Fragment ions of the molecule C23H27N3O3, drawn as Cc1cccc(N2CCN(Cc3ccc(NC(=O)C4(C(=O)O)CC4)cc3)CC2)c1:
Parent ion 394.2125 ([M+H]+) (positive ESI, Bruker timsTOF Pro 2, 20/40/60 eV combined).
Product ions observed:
- over 30%: 106.066 218.082
- 5 to 30%: 95.013 113.024 132.045 177.139 200.071
- up to 5%: 107.050 172.076 394.213
Collision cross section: 212.4
